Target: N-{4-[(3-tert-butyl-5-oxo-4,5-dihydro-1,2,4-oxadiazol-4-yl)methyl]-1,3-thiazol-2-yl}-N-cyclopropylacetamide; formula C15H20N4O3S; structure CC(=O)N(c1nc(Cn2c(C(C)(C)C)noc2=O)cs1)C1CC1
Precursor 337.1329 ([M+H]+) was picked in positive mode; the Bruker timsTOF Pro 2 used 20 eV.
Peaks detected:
337.134 999
295.123 761
195.059 624
153.049 141
Collision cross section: 175.4
